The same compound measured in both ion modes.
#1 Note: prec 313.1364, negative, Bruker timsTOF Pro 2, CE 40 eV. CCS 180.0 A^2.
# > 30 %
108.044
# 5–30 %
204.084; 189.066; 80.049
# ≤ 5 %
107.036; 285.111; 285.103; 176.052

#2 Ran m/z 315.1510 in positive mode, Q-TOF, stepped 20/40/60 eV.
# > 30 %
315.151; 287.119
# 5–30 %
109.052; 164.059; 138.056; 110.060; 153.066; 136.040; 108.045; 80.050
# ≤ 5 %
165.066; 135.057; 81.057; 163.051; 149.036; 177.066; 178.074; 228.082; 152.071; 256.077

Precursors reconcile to 314.1437 from 313.1364 as [M-H]-; 314.1437 from 315.1510 as [M+H]+.
Proposed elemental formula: C18H19FN2O2. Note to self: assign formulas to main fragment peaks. from the [M+H]+ precursor, 287.119 C16H16FN2O2+; 164.059 C8H8N2O2+; 138.056 C7H8NO2+; 110.060 C6H8NO+; 109.052 C6H7NO+. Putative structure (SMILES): Cn1cc(C(=O)NCC2(c3ccc(F)cc3)CCC2)ccc1=O.
